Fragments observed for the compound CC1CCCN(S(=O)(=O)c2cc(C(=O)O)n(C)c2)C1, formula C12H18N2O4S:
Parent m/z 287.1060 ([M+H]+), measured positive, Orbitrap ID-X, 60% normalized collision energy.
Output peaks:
Ion m/z|rel. int.|Ion
42.034|8|C2H4N+
44.049|7|C2H6N+
56.049|4|C3H6N+
70.065|4|C4H8N+
78.033|8|C5H4N+
80.049|6|C5H6N+
84.080|15|C5H10N+
98.096|18|C6H12N+
124.039|7|C6H6NO2+
140.034|100|
188.001|4|C6H6NO4S+
